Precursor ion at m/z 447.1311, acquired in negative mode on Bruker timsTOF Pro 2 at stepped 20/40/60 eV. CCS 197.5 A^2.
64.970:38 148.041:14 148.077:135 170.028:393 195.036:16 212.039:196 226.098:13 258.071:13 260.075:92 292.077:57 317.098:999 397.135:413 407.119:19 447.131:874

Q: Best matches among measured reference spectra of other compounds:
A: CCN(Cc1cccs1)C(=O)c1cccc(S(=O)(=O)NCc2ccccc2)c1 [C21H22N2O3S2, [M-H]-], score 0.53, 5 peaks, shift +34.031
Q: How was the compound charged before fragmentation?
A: [M-H]-
Q: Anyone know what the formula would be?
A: C21H22F2N4O3S
Q: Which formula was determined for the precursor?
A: C21H21F2N4O3S-
Q: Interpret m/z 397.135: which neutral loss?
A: CF2
Q: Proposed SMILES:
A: Cc1ccc(S(=O)(=O)NCc2ccccc2)cc1C(=O)N(C)Cc1nccn1C(F)F
